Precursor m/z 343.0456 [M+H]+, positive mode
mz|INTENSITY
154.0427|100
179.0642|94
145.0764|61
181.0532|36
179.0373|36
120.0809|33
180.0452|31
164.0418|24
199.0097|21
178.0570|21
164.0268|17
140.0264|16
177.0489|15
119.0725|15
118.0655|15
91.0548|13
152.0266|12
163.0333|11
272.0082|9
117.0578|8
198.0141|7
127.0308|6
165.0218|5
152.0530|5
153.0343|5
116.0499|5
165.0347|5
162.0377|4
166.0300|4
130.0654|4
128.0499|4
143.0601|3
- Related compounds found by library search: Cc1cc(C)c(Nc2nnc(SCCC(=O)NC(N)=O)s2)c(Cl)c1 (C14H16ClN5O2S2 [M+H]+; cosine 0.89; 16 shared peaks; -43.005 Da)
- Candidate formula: C13H15ClN4OS2
- Main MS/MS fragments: 140.0264 C7H7ClN+, 120.0809 C8H10N+, 119.0725 C8H9N+
- Determine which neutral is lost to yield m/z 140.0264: C6H9N3OS2
- Rings/DBs: 8
- Propose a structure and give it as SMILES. Cc1cc(C)c(Nc2nnc(SCCC(N)=O)s2)c(Cl)c1
- Instrument: Bruker timsTOF Pro 2
- Energy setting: 60 eV
- CCS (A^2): 174.8
